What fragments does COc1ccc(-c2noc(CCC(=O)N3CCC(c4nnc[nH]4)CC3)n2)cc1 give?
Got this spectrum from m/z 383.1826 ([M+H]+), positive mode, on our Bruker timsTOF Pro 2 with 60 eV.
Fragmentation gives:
82.040:40 82.065:65 92.050:85 96.056:95 108.056:199 109.077:102 110.072:51 120.056:57 121.064:108 122.072:75 134.072:47 136.088:973 151.099:349 153.114:999 179.093:182 189.115:121 207.124:205 235.120:75
